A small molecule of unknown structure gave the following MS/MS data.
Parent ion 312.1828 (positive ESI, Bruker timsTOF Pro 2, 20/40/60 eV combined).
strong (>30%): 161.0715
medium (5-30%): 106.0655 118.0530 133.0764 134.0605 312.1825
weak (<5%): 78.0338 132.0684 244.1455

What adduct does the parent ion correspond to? [M+H]+
Parent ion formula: C17H22N5O+
What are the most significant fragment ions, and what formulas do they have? 244.1455 C14H18N3O+; 161.0715 C9H9N2O+; 133.0764 C8H9N2+; 118.0530 C7H6N2+; 106.0655 C7H8N+; 78.0338 C5H4N+
The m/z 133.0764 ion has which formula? C8H9N2+
Neutral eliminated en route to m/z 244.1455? C3H4N2
Based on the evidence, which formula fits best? C17H21N5O
Ring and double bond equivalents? 10
Structure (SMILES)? O=C(c1ccc(NC2CC2)nc1)N1CCC(n2ccnc2)CC1
